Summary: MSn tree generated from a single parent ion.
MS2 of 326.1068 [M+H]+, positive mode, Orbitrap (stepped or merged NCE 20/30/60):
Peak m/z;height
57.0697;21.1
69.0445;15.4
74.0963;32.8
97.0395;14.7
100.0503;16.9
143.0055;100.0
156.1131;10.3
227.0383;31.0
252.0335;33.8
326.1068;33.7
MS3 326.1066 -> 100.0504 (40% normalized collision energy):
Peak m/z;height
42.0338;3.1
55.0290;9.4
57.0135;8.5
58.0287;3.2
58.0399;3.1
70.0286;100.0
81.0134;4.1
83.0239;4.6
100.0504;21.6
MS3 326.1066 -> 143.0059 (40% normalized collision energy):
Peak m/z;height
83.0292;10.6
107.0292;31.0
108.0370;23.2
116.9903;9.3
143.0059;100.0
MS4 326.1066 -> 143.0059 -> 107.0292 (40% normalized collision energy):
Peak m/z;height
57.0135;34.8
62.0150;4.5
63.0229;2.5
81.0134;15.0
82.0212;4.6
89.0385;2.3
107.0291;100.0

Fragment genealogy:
C15H18ClFN3O2+ -(C12H12ClFO)-> C3H6N3O+
C15H18ClFN3O2+ -(C8H13N3O2)-> C7H5ClF+ -(ClH)-> C7H4F+
Q: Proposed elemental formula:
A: C15H17ClFN3O2
Q: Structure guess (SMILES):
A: CCCCNC(=O)Cc1noc(Cc2ccc(F)cc2Cl)n1
